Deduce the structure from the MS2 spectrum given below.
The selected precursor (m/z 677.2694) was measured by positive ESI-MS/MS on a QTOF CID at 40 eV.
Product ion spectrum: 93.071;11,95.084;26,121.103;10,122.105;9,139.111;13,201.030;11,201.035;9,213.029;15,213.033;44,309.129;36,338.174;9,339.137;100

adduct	[2M+H]+
precursor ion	C32H45N4O8S2+
formula	C16H22N2O4S
rdbe	7
smiles	CC1N(S(=O)(=O)c2cccc(C(N)=O)c2)CCC12CCOCC2
